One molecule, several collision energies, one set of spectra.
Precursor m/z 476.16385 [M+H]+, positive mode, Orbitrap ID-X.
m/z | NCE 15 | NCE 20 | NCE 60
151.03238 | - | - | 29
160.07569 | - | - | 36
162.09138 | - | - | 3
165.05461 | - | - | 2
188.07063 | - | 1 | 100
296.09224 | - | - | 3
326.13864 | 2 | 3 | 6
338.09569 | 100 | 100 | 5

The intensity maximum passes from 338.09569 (C18H16N3O2S+) at low energy to 188.07063 (C11H10NO2+) at high energy.
formula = C26H25N3O4S
smiles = COc1ccc(C2C(C(=O)Nc3nc4ccccc4s3)=C(C)NC3=C2C(=O)CCC3)c(OC)c1
name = N-(1,3-BENZOTHIAZOL-2-YL)-4-(2,4-DIMETHOXYPHENYL)-2-METHYL-5-OXO-1,4,5,6,7,8-HEXAHYDROQUINOLINE-3-CARBOXAMIDE
